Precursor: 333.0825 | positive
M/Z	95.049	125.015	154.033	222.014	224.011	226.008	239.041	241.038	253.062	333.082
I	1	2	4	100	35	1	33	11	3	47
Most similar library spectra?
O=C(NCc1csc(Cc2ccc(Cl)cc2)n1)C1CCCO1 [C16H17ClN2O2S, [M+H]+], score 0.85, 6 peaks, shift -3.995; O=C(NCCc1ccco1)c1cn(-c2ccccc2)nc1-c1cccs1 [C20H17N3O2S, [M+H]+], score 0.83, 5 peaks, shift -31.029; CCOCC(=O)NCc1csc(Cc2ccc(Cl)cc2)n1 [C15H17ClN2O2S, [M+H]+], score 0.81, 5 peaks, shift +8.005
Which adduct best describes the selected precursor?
[M+H]+
Formulas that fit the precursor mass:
C17H17ClN2OS (+0.6 ppm), C8H21N4O4PS2 (+3.1 ppm), C14H15ClF6 (-4.3 ppm), C14H12F4N2O3 (-9.6 ppm); 90 CHNOPSFCl formulas within 10 ppm
Give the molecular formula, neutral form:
C17H17ClN2OS
Which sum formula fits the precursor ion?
C17H18ClN2OS+
Can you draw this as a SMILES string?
C(=O)(CCCC#C)NCc1csc(Cc2ccc(Cl)cc2)n1
Name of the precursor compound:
N-({2-[(4-chlorophenyl)methyl]-1,3-thiazol-4-yl}methyl)hex-5-ynamide
Instrument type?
Bruker timsTOF Pro 2
Which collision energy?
20 eV
Collision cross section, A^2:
175.1
